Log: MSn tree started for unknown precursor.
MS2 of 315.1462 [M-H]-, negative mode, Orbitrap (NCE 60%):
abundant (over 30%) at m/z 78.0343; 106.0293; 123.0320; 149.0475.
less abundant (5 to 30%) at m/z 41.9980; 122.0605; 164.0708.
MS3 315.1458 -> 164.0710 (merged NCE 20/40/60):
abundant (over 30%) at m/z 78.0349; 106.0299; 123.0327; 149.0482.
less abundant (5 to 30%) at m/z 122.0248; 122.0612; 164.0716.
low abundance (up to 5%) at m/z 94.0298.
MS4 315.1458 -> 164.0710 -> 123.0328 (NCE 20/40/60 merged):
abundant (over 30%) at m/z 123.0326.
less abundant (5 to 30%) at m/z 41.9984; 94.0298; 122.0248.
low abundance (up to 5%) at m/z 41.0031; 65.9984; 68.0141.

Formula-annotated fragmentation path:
C16H19N4O3- -(C7H9N3O)-> C9H10NO2- -(C3H5)-> C6H5NO2-
formula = C16H20N4O3
smiles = CCc1nn(C)cc1NC(=O)Nc1ccc2c(c1)OC(C)(C)O2
